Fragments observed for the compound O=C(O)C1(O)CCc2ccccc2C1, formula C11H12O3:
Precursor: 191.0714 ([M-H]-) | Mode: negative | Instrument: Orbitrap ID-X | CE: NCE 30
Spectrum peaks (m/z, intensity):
173.0605 (100)[C11H9O2-] 129.0710 (37)[C10H9-] 145.0658 (19)[C10H9O-] 191.0711 (12)[C11H11O3-] 143.0502 (3)[C10H7O-]
